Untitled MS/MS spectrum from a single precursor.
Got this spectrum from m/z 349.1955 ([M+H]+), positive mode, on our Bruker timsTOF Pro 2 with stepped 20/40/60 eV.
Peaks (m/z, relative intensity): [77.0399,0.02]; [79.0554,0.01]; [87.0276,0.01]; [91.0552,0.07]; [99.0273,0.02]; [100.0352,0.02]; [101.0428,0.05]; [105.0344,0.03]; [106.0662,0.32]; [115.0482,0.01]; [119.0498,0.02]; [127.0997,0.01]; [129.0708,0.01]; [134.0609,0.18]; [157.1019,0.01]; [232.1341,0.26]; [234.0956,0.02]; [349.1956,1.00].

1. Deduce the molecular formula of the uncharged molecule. C19H28N2O2S
2. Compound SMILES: O=C(NCC1CCCS1)c1ccc(CN2CCC(CO)CC2)cc1
